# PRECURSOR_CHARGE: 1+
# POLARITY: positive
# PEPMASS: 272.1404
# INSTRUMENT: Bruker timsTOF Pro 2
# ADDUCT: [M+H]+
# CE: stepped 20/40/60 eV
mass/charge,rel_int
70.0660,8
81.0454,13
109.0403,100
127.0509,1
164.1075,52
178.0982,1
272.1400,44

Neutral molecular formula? C15H17N3O2. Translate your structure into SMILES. Cc1nc(C(=O)N2CCC(Oc3ccccc3)C2)c[nH]1.
